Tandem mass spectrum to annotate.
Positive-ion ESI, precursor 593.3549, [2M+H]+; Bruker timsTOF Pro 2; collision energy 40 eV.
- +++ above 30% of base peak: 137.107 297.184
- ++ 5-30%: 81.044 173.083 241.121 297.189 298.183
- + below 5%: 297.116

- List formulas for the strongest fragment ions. 297.184 C16H21N6+; 241.121 C12H13N6+; 173.083 C9H9N4+; 137.107 C8H13N2+; 81.044 C4H5N2+
- Elemental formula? C16H20N6
- What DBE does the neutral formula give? 10
- Structure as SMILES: CC(C)(C)n1cc(CNc2nncn2-c2ccccc2)cn1
